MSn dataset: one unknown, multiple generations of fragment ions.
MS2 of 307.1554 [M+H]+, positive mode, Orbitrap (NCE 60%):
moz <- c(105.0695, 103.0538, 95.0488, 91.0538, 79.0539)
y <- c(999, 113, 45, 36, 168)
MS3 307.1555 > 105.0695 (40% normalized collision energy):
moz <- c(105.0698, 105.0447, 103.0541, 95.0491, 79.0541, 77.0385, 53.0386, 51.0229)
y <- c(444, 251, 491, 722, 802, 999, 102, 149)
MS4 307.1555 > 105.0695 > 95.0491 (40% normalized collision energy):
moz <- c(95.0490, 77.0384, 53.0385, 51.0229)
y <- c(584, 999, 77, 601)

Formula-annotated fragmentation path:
C18H19N4O+ -(C10H10N4O)-> C8H9+
Q: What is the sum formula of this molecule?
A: C18H18N4O
Q: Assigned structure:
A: O=c1nc(NCCc2ccccc2)[nH]nc1Cc1ccccc1
